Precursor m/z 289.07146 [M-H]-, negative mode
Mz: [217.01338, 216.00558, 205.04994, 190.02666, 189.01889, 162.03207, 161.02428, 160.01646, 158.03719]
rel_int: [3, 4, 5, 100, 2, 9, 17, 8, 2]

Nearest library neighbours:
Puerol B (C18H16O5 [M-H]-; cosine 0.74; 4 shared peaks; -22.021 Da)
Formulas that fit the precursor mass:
C13H16F2O3S (-0.3 ppm), C15H14O6 (-1.0 ppm), C10H14F4O5 (+3.4 ppm), C16H15FO2S (+3.6 ppm), C10H17F3O4S (-4.2 ppm); 26 CHNOPSFCl formulas within 5 ppm
Neutral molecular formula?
C15H14O6
Annotated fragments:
216.00558 C11H4O5-, 205.04994 C11H9O4-, 190.02666 C10H6O4-, 162.03207 C9H6O3-, 161.02428 C9H5O3-, 160.01646 C9H4O3-
Where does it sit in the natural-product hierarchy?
Polyketides / Naphthalenes
Tentative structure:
c12c(cc3cc(O)cc(OC)c3c1O)OC(C)(O)CC2=O
Proposed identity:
O8-Demethylfonsecin B
Family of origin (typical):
Trichocomaceae
MS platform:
Orbitrap ID-X
Collision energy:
NCE 60
